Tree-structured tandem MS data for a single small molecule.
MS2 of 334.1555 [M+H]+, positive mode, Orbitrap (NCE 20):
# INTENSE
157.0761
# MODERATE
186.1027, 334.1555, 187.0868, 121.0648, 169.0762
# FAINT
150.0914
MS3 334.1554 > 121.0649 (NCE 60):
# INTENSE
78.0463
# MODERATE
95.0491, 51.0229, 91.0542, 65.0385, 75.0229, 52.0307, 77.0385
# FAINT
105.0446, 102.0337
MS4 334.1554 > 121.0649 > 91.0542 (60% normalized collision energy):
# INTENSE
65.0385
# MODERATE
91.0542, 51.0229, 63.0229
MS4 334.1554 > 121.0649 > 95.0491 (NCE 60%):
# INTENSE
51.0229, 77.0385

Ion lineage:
C20H20N3O2+ -(C12H11N3O)-> C8H9O+ -(CH2O)-> C7H7+
C20H20N3O2+ -(C12H11N3O)-> C8H9O+ -(C2H2)-> C6H7O+
formula	C20H19N3O2
smiles	COc1ccc(CC(=O)N2CC(c3cnc4ccccc4n3)C2)cc1
